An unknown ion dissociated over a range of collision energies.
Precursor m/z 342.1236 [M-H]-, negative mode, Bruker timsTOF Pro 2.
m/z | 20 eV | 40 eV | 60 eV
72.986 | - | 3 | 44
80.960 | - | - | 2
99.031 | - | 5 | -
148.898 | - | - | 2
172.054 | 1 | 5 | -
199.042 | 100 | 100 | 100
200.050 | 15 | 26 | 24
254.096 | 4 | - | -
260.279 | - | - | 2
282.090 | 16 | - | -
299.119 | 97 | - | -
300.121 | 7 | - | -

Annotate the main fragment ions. 299.119 C12H19N4O3S-, 282.090 C12H16N3O3S-, 200.050 C7H10N3O2S-
Elemental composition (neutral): C13H21N5O4S
2D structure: CC(C)C(Sc1n[nH]c(=O)n1CC1CCCO1)C(=O)NC(N)=O
